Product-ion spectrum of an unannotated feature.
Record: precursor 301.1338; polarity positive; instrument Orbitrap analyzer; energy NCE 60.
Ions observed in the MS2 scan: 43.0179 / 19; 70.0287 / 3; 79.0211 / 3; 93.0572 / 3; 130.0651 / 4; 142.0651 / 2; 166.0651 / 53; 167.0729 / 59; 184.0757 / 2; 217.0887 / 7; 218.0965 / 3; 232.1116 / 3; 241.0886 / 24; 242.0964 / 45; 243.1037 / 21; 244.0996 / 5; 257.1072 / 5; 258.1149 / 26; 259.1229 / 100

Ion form [M+H]+; neutral M computed as 301.1338 - 1.0073 = 300.1265.
Mass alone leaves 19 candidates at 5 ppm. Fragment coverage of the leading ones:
C9H21FN4O4S -0.8 ppm, 57%
C20H16N2O +0.9 ppm, 99%
C12H17F5N2O +1.4 ppm, 68%
C10H14F2N8O +2.2 ppm, 97%
Result: C20H16N2O (+0.9 ppm, RDBE 14). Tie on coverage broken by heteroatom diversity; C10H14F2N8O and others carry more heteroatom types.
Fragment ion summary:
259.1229 C18H15N2+, loss of ketene (C2H2O)
258.1149 C18H14N2+, loss of C2H3O
257.1072 C18H13N2+, loss of C2H4O
243.1037 C18H13N+, loss of C2H4NO
242.0964 C18H12N+, loss of C2H5NO
241.0886 C18H11N+, loss of C2H6NO
167.0729 C12H9N+, loss of C8H8NO
166.0651 C12H8N+, loss of C8H9NO
43.0179 C2H3O+, loss of C18H14N2
Annotated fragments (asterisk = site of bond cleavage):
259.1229 *Nc1ccccc1-c1cccc2c1[nH]c1ccccc12
258.1149 *Nc1ccccc1-c1cccc2c1[nH]c1ccccc12
257.1072 *Nc1ccccc1-c1cccc2c1[nH]c1ccccc12
243.1037 *c1ccccc1-c1cccc2c1[nH]c1ccccc12
On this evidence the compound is GeA-69 (C20H16N2O), SMILES CC(=O)Nc1ccccc1-c1cccc2c1[nH]c1ccccc12.
